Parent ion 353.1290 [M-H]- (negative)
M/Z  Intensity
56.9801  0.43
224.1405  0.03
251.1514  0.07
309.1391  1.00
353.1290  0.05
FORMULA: C15H22N4O4S
SMILES: CC(NC(=O)C1CCN(C(=O)N(C)C)CC1)c1ncc(C(=O)O)s1
INSTRUMENT: Orbitrap ID-X
COLLISION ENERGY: 20% (normalized)
